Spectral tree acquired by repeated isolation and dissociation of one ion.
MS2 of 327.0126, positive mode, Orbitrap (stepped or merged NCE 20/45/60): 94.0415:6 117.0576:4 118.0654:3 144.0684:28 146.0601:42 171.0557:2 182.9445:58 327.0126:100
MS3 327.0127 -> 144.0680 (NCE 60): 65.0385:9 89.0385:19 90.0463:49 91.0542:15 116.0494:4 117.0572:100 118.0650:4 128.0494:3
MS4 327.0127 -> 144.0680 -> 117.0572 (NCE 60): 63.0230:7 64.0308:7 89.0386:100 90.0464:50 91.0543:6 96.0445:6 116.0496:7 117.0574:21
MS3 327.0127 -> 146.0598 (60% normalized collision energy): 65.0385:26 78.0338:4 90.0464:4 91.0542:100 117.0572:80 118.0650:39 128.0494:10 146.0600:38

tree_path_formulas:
C16H12BrN2O+ -(C7H4BrO)-> C9H8N2+ -(CHN)-> C8H7N+
How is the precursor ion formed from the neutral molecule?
[M+H]+
Formula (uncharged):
C16H11BrN2O
What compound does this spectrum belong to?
2-bromo-N-quinolin-5-ylbenzamide
Which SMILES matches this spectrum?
O=C(Nc1cccc2ncccc12)c1ccccc1Br
